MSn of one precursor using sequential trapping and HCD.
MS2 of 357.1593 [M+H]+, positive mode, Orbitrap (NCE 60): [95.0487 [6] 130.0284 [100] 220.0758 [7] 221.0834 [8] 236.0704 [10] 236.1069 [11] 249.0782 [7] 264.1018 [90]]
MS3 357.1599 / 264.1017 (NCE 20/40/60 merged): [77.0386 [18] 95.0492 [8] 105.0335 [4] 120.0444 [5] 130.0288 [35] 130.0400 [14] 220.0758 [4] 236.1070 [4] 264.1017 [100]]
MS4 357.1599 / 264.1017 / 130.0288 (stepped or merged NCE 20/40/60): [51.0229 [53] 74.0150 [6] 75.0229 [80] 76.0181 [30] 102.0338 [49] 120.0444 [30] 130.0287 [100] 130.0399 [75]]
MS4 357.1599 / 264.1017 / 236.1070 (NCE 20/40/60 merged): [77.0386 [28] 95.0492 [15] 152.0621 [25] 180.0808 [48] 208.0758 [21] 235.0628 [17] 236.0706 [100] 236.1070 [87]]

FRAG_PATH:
C23H21N2O2+, minus C6H7N gives C17H14NO2+, minus C9H10O gives C8H4NO+
C23H21N2O2+, minus C6H7N gives C17H14NO2+, minus CO gives C16H14NO+
FORMULA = C23H20N2O2
SMILES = c1cc(C2Nc3ccccc3C(=O)N2c2ccccc2)cc2c1OC(C)C2
